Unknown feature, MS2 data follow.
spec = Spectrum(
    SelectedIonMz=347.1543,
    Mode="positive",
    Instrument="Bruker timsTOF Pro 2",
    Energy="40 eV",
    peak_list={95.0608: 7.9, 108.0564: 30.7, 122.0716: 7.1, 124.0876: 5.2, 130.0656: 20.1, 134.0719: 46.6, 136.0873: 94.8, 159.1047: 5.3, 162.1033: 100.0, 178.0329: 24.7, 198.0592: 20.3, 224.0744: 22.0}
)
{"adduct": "[M+H]+", "precursor_ion": "C17H23N4O2S+", "formula": "C17H22N4O2S", "smiles": "CCS(=O)(=O)c1ccccc1N1CCCN(c2cccnn2)CC1"}
